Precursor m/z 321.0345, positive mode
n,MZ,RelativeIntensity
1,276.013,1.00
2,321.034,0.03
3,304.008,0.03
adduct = [M+H]+
neutral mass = 320.0273
formula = C13H13BrN4O
fragments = 276.013 C12H11BrN3+
smiles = NC(=O)C1CCCN1c1ncc2cc(Br)ccc2n1
instrument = Orbitrap ID-X
collision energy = 30% (normalized)
